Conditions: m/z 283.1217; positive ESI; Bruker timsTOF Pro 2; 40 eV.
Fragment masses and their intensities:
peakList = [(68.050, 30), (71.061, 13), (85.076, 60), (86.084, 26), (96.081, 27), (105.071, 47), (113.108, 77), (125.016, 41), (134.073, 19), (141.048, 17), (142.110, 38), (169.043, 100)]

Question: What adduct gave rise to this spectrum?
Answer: [M+H]+
Question: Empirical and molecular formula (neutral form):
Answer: C14H19ClN2O2
Question: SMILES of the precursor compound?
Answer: Cc1ccc(Cl)c(OC(C)C(=O)N2CCC(N)C2)c1
Question: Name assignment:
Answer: 1-(3-aminopyrrolidin-1-yl)-2-(2-chloro-5-methylphenoxy)propan-1-one
